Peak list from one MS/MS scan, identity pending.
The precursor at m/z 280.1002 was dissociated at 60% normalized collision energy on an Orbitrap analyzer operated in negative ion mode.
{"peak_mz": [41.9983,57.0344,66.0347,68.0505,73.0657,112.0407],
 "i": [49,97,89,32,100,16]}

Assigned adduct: [M-H]-. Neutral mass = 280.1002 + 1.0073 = 281.1075 Da.
11 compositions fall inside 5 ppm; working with C11H17F2NO5 (0.0 ppm; RDBE 3).
Breaking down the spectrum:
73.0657 C4H9O-, loss of C7H7F2NO4
68.0505 C4H6N-, loss of C7H10F2O5
66.0347 C4H4N-, loss of C7H12F2O5
57.0344 C3H5O-, loss of C8H11F2NO4
41.9983 CNO-, loss of C10H16F2O4; cyanate
Identified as CC(C)(C)OC(=O)N1CC(OC(F)F)CC1C(=O)O (molecular formula C11H17F2NO5).
